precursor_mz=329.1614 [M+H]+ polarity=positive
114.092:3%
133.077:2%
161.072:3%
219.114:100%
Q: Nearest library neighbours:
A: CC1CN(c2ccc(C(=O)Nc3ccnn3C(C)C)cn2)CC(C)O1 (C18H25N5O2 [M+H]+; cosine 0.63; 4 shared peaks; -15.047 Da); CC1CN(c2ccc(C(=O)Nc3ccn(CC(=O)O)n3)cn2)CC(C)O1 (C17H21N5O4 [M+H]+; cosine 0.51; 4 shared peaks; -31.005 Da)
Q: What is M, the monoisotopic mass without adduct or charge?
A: 328.1535
Q: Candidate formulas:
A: C16H28Cl2F2 (+1.6 ppm), C17H20N4O3 (+1.8 ppm), C11H22F2N4O5 (-5.2 ppm), C12H26F2N4S2 (-7.8 ppm); 45 CHNOPSFCl formulas within 10 ppm
Q: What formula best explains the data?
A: C17H20N4O3
Q: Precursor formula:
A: C17H21N4O3+
Q: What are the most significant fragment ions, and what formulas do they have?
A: 219.114 C12H15N2O2+
Q: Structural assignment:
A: CC1CN(c2ccc(C(=O)Nc3ncccc3O)cn2)CC(C)O1
Q: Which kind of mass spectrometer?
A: Bruker timsTOF Pro 2
Q: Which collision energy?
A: 40 eV
Q: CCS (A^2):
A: 186.1
